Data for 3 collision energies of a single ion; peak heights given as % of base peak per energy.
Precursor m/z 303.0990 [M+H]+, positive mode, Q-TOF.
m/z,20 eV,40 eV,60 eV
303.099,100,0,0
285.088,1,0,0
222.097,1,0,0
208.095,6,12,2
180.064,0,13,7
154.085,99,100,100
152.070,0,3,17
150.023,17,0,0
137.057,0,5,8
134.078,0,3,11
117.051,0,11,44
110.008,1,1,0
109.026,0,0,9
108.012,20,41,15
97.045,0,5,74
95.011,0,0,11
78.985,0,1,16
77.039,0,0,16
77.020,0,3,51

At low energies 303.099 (C10H18F3N2O3S+) dominates the spectrum; 154.085 (C6H11F3N+) does so at high energies.
Fragments	208.095 C9H13F3NO+; 180.064 C7H9F3NO+; 154.085 C6H11F3N+; 150.023 C4H8NO3S+; 134.078 C6H10F2N+; 117.051 C6H7F2+; 108.012 C2H6NO2S+; 97.045 C6H6F+
Formula	C10H17F3N2O3S
Smiles	CS(=O)(=O)NCCC(=O)N1CCCC(C(F)(F)F)C1
